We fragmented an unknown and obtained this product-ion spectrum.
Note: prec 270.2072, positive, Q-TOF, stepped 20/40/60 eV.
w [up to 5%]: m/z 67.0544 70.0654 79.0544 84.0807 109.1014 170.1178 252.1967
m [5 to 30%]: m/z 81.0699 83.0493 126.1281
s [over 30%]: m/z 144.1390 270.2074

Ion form [M+H]+; neutral M computed as 270.2072 - 1.0073 = 269.1999.
Candidates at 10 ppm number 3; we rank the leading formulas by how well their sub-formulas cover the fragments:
C15H27NO3 +3.1 ppm, 100%
C8H24FN7O2 +8.8 ppm, 60%
C13H24FN5 -6.1 ppm, 27%
C15H27NO3 was retained as the molecular formula: +3.1 ppm, RDBE 3, best fragment agreement.
Subformula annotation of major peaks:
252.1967 C15H26NO2+, loss of water (H2O)
170.1178 C9H16NO2+, loss of C6H12O
144.1390 C8H18NO+, loss of C7H10O2
126.1281 C8H16N+, loss of C7H12O3
109.1014 C8H13+, loss of C7H15NO3
84.0807 C5H10N+, loss of C10H18O3
83.0493 C5H7O+, loss of C10H21NO2
81.0699 C6H9+, loss of C9H19NO3
Cleaved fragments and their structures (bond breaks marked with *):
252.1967 *CC1(C(C)C)CCN(C(=O)CC2CCOCC2)C1
170.1178 *C(=O)N1CCC(CO)(C(C)C)C1
144.1390 *N1CCC(CO)(C(C)C)C1
126.1281 *CC1(C(C)C)CCN(*)C1
Hit: 1-[3-(hydroxymethyl)-3-(propan-2-yl)pyrrolidin-1-yl]-2-(oxan-4-yl)ethan-1-one, C15H27NO3, CC(C)C1(CO)CCN(C(=O)CC2CCOCC2)C1
